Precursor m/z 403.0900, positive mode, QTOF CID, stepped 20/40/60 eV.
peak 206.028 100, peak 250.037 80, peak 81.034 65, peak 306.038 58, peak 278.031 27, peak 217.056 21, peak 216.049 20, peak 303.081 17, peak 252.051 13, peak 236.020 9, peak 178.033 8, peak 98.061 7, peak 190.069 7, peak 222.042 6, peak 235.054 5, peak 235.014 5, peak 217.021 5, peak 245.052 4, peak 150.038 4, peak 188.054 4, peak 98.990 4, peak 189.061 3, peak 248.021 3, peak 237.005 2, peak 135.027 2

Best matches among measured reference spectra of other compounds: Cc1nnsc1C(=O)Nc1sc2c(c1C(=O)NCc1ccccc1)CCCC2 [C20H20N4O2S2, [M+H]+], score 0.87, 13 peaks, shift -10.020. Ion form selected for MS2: [M+H]+. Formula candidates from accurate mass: C25H16ClFO2 (+1.1 ppm), C18H18N4O3S2 (+1.7 ppm), C19H11FN8S (+3.9 ppm), C19H18ClF3O4 (-4.6 ppm), C11H19ClN4O10 (+9.3 ppm); 230 CHNOPSFCl formulas within 10 ppm. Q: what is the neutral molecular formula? C18H18N4O3S2. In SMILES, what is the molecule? Cc1nnsc1C(=O)Nc1sc2c(c1C(=O)NCc1ccco1)CCCC2.
